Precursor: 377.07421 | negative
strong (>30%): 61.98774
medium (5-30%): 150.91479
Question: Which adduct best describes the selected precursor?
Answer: [M+Cl]-
Question: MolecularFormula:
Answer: C15H19FN2O4S
Question: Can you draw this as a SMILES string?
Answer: O=S1(=O)CCN(C(=O)CNC(C)=O)CCC1c1ccccc1F
Question: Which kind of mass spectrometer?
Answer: Orbitrap ID-X
Question: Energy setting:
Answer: NCE 60
